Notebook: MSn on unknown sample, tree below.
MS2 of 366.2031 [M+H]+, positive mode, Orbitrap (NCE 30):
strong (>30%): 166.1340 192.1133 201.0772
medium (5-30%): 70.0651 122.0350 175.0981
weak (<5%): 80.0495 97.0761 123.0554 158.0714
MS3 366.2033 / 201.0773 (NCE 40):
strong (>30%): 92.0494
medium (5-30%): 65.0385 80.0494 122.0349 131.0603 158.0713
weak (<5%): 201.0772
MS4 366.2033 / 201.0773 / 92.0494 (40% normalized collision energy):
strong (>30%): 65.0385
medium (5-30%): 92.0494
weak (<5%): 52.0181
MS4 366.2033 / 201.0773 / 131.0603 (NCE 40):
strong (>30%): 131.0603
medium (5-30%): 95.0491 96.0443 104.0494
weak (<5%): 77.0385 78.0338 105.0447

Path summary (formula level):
C19H24N7O+, minus C9H15N3 gives C10H9N4O+, minus C4H3N3O gives C6H6N+
C19H24N7O+, minus C9H15N3 gives C10H9N4O+, minus C2H2N2O gives C8H7N2+
Candidate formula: C19H23N7O. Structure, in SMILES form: Cn1nccc1C1CCCN(C(=O)Nc2ccn(Cc3ccncc3)n2)C1.
